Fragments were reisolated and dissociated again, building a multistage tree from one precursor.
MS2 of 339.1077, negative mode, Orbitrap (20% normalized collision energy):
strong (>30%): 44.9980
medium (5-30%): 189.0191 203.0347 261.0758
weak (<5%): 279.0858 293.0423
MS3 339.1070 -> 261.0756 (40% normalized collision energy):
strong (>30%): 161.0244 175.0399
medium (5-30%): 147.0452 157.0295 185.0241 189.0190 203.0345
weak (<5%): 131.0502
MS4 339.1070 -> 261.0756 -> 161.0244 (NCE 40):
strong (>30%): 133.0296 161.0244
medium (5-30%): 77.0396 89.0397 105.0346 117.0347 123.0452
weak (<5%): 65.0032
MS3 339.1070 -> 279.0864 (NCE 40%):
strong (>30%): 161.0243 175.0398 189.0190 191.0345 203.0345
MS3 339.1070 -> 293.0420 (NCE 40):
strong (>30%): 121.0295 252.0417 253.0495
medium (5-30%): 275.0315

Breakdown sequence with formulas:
C16H19O8- -(C2H6O3)-> C14H13O5- -(C5H8O2)-> C9H5O3-
C16H19O8- -(C2H4O2)-> C14H15O6-
Determine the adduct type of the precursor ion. [M+HCOO]-. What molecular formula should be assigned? C15H18O6. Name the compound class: Phenylpropanoids and polyketides > Coumarins and derivatives. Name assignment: Angelitriol. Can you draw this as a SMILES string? C(O)(c1cc2ccc(=O)oc2cc1OC)C(O)C(C)(C)O.
